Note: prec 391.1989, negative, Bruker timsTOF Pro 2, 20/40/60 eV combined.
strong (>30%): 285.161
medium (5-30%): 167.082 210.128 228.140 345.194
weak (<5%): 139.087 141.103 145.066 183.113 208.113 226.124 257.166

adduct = [M+HCOO]-
precursor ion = C19H27N4O5-
fragments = 345.194 C18H25N4O3-; 285.161 C17H21N2O2-; 228.140 C15H18NO-; 210.128 C15H16N-; 167.082 C8H11N2O2-; 145.066 C10H9O-; 141.103 C7H13N2O-; 139.087 C7H11N2O-
formula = C18H26N4O3
smiles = CNC(=O)C1CCCCN1C(=O)CC(NC(N)=O)c1ccccc1C
